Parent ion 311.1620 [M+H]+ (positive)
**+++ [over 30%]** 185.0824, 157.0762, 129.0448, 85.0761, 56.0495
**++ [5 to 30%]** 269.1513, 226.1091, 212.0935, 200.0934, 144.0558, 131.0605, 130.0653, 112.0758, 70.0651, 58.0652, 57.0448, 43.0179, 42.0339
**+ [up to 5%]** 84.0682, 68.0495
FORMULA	C16H18N6O
SMILES	CC(=O)N1CCN(c2nn3c(C)nnc3c3ccccc23)CC1
NAME	1-(4-{3-methyl-[1,2,4]triazolo[3,4-a]phthalazin-6-yl}piperazin-1-yl)ethan-1-one
INSTRUMENT	Orbitrap ID-X
COLLISION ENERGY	NCE 60%
